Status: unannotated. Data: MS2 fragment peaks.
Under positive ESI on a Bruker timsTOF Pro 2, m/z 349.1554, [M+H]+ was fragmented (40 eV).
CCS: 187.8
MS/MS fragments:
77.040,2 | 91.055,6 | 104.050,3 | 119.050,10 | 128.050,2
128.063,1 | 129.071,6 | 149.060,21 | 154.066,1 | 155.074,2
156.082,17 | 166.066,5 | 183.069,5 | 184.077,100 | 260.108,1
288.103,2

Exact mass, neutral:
348.1474
Anything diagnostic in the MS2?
91.055 = benzyl/tropylium
Formula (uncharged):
C21H20N2O3
Unsaturation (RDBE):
13
Report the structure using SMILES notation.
COCc1ccccc1C(=O)NCc1ccc(Oc2ccccc2)nc1
